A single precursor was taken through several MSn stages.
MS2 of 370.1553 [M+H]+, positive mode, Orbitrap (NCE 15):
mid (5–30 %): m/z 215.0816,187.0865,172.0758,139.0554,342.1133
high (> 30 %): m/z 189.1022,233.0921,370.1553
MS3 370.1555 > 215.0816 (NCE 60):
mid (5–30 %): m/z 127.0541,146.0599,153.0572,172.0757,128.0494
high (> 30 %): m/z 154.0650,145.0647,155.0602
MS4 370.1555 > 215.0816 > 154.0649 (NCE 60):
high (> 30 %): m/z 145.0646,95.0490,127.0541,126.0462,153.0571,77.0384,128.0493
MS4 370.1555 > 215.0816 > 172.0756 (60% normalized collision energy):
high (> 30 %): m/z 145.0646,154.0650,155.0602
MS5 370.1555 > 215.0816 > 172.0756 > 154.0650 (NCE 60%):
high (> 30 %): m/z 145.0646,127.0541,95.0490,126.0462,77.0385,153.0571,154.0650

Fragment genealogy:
C20H21FN3O3+ -(C8H10FNO)-> C12H11N2O2+ -(CH3NO2)-> C11H8N+
C20H21FN3O3+ -(C8H10FNO)-> C12H11N2O2+ -(CHNO)-> C11H10NO+ -(H2O)-> C11H8N+
Which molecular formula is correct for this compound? C20H20FN3O3
Resolved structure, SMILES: COc1cc(F)cc(CNC(=O)N2CCC3(C2)C(=O)Nc2ccccc23)c1
